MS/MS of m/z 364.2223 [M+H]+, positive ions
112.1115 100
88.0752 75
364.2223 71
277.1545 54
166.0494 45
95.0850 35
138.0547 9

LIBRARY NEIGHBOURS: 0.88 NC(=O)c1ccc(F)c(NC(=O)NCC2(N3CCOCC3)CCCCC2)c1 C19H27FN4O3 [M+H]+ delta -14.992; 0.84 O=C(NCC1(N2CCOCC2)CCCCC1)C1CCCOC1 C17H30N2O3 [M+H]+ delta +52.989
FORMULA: C19H29N3O4
SMILES: CC(NC(=O)c1ccoc1)C(=O)NCC1(N2CCOCC2)CCCCC1
INSTRUMENT: Orbitrap ID-X
COLLISION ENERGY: 20% (normalized)
